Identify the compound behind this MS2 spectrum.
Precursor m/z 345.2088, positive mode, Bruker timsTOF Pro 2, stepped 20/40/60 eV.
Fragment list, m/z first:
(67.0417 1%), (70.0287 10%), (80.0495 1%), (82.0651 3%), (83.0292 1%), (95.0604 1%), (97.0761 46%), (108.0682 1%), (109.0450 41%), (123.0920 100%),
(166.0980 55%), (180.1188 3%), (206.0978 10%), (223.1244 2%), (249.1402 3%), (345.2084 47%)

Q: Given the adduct [M+H]+, what is the neutral mass? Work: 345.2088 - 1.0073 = 344.2015 Da.
The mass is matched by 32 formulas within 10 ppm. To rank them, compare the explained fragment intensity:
C19H25FN4O +0.8 ppm, 100%
C16H26F2N4O2 -2.5 ppm, 95%
C16H29FN4OS -9.0 ppm, 95%
C11H24N10O3 -5.1 ppm, 79%
C19H25FN4O is favoured by the fragmentation data (+0.8 ppm; RDBE 9).
Working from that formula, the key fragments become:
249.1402 C14H18FN2O+, loss of C5H8N2
206.0978 C12H13FNO+, loss of C7H13N3
166.0980 C8H12N3O+, loss of C11H14FN
123.0920 C7H11N2+, loss of C12H15FN2O
109.0450 C7H6F+, loss of C12H20N4O; fluorobenzyl
97.0761 C5H9N2+, loss of C14H17FN2O
70.0287 C3H4NO+, loss of C16H22FN3
The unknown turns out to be 1-(cyclopropylmethyl)-3-[1-(1,3-dimethyl-1H-pyrazol-4-yl)ethyl]-1-[(4-fluorophenyl)methyl]urea; its formula is C19H25FN4O and its SMILES is Cc1nn(C)cc1C(C)NC(=O)N(Cc1ccc(F)cc1)CC1CC1.
